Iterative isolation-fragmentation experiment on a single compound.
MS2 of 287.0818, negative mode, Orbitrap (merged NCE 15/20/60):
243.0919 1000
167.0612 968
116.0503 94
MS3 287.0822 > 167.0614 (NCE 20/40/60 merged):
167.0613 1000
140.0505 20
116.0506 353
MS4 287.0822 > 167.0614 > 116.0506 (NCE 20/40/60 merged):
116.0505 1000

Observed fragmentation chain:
C18H11N2O2- -(C7H4O2)-> C11H7N2- -(C3HN)-> C8H6N-
Q: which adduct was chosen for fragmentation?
[M-H]-
State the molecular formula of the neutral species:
C18H12N2O2
Predicted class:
Substituted pyrroles
Top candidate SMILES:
N#CC(=Cc1cn(-c2ccccc2)c2ccccc12)C(=O)O
